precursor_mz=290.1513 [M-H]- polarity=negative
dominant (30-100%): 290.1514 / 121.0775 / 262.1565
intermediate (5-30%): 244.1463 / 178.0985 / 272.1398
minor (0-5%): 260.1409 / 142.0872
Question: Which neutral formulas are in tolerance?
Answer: C15H21N3O3 (+1.0 ppm), C10H22ClN7O (+3.9 ppm), C10H21F4N3O2 (+5.4 ppm); 14 CHNOPSFCl formulas within 10 ppm
Question: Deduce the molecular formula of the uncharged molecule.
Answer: C15H21N3O3
Question: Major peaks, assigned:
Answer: 272.1398 C15H18N3O2-, 262.1565 C14H20N3O2-, 244.1463 C14H18N3O-, 178.0985 C9H12N3O-, 121.0775 C7H9N2-
Question: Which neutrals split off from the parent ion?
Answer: H2O (water) to 272.1398; CO (carbon monoxide) to 262.1565
Question: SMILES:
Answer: Cc1ccc(NC(=O)CN2CCCCC(O)C2=O)c(C)n1
Question: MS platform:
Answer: Bruker timsTOF Pro 2
Question: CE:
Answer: 20/40/60 eV combined
Question: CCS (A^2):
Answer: 173.8
